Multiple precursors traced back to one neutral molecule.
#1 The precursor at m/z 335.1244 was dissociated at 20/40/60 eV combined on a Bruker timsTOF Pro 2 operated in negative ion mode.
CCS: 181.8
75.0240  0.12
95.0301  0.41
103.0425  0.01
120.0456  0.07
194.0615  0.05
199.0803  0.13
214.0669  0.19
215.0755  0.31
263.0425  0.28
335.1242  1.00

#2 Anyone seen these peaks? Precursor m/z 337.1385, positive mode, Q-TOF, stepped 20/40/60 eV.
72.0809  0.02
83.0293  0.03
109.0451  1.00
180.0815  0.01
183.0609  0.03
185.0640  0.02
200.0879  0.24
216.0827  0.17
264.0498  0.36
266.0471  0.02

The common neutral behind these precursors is 336.1317 from 335.1244 as [M-H]-; 336.1312 from 337.1385 as [M+H]+.
Proposed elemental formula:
C17H21FN2O2S
Interpreted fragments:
from the [M-H]- precursor, 263.0425 C13H10FNO2S-; 95.0301 C6H4F-; 75.0240 C6H3-
2D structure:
c1cc(NCc2ccccc2F)ccc1S(=O)(=O)N(CC)CC
